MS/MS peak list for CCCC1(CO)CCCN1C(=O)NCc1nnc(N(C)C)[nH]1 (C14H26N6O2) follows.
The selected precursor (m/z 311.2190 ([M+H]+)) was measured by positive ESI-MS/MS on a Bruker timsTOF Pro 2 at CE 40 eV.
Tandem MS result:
109.102|9
110.097|6
125.083|100
126.128|7
127.112|13
144.139|9
170.118|5
